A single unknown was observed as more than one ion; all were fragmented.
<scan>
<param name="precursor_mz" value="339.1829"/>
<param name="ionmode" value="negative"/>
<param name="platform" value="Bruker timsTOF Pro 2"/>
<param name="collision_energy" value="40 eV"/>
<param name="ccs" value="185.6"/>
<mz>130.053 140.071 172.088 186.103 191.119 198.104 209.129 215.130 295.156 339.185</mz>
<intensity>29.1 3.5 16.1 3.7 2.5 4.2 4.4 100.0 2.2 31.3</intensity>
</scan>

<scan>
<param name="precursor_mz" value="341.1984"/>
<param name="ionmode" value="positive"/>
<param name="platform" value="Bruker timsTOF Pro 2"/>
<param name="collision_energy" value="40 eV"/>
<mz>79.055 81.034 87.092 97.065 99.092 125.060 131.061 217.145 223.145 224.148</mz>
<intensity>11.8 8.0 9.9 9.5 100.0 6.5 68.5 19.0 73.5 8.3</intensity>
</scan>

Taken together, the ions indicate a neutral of 340.1902 from 339.1829 as [M-H]-, 340.1911 from 341.1984 as [M+H]+.
Candidate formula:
C19H24N4O2
Note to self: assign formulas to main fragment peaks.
from the [M-H]- precursor, 215.130 C12H15N4-, 209.129 C11H17N2O2-, 198.104 C12H12N3-, 172.088 C10H10N3-, 130.053 C8H6N2-
Assigned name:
2-[(4-{7-oxabicyclo[2.2.1]heptane-2-carbonyl}piperazin-1-yl)methyl]-1H-1,3-benzodiazole
Assigned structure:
O=C(C1CC2CCC1O2)N1CCN(Cc2nc3ccccc3[nH]2)CC1
